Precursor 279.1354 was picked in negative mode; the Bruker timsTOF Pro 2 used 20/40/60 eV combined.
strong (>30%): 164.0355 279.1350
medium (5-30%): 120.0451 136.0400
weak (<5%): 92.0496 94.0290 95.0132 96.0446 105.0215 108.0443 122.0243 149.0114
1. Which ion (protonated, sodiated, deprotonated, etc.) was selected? [M-H]-
2. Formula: C14H20N2O4
3. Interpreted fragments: 164.0355 C8H6NO3-, 136.0400 C7H6NO2-, 122.0243 C6H4NO2-, 120.0451 C7H6NO-, 92.0496 C6H6N-
4. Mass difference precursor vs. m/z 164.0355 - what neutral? C6H13NO
5. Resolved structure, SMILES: O=C(Cn1c(C)cc(O)cc1=O)N1CCOCC(C)C1
